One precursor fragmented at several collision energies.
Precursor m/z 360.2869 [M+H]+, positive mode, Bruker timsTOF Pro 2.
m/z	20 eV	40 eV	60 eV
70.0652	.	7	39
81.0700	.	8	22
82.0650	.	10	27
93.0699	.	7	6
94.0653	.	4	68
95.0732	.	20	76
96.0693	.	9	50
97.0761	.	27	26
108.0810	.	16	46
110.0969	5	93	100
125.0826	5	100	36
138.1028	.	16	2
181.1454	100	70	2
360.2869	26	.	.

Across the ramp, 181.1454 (C9H17N4+) is the base peak at the low end and 110.0969 (C7H12N+) at the high end.
Interpreted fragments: 181.1454 C9H17N4+, 138.1028 C7H12N3+, 125.0826 C5H9N4+, 110.0969 C7H12N+, 108.0810 C7H10N+, 97.0761 C5H9N2+, 96.0693 C5H8N2+, 95.0732 C6H9N+
MolecularFormula: C19H33N7
Assigned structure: CN(Cc1cn(C(C)(C)C)nn1)CC1CCCN(C)C1c1cncn1C
